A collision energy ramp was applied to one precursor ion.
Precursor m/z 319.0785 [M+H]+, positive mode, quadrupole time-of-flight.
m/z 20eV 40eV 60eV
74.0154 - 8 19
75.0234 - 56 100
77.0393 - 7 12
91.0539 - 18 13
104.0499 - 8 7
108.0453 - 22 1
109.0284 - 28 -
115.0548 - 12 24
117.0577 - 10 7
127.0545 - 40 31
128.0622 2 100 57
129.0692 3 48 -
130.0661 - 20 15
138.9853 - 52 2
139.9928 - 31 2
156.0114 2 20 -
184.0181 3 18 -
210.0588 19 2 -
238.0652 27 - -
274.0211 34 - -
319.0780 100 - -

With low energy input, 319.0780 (C12H19N2O4S2+) is the prominent product ion; with high energy input, 75.0234 (C6H3+) is.
- Base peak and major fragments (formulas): 274.0211 C10H12NO4S2+; 210.0588 C10H12NO2S+; 156.0114 C6H6NO2S+; 139.9928 C6H4O2S+; 138.9853 C6H3O2S+; 77.0393 C6H5+; 75.0234 C6H3+; 74.0154 C6H2+
- Molecular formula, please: C12H18N2O4S2
- Any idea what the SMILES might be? CN(C)S(=O)(=O)c1ccc(S(=O)(=O)NCC2CC2)cc1
